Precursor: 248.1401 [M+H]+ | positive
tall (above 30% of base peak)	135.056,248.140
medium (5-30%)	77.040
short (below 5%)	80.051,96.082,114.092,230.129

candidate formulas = C13H17N3O2 (+3.0 ppm), C11H22NO3P (-3.7 ppm), C12H22ClNO2 (-4.4 ppm), C8H18ClN7 (+6.5 ppm), C8H17F4N3O (+8.3 ppm); 6 CHNOPSFCl formulas within 10 ppm
formula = C13H17N3O2
smiles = O=C(c1n[nH]c2c1CCC2)N1CC2CCC(C1)O2
name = 3-{1H,4H,5H,6H-cyclopenta[c]pyrazole-3-carbonyl}-8-oxa-3-azabicyclo[3.2.1]octane
instrument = Bruker timsTOF Pro 2
collision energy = stepped 20/40/60 eV
ccs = 154.2
